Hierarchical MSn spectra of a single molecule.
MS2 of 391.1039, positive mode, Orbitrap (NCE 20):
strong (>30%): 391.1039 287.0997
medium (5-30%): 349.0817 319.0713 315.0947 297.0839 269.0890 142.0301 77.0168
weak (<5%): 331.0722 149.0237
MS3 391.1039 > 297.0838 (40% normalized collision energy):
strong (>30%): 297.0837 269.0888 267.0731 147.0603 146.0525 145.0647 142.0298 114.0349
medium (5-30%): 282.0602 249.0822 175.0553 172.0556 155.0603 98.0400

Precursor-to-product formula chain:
C18H17F2N4O2S+ -(CH6N2OS)-> C17H11F2N2O+
Q: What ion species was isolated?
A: [M+H]+
Q: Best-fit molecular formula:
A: C18H16F2N4O2S
Q: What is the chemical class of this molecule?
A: Benzenoids > Benzene and substituted derivatives > Anilides
Q: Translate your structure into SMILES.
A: NC1=NC2(c3cc(NC(=O)c4ccc(F)cn4)ccc3F)COCC2CS1
